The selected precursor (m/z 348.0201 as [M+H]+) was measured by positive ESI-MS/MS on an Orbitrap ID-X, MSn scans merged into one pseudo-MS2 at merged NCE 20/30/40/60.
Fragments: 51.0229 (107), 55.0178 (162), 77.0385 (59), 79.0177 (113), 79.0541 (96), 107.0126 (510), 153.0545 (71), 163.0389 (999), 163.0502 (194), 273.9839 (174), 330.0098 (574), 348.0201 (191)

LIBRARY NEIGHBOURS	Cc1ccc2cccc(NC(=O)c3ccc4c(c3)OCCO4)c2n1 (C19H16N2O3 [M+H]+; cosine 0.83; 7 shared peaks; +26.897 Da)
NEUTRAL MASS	347.0131
FORMULA	C15H10ClN3O3S
FRAGMENTS	330.0098 C15H9ClN3O2S+; 163.0389 C9H7O3+; 107.0126 C6H3O2+
SMILES	c1(Cl)ccc2nsnc2c1NC(=O)c1ccc2c(c1)OCCO2
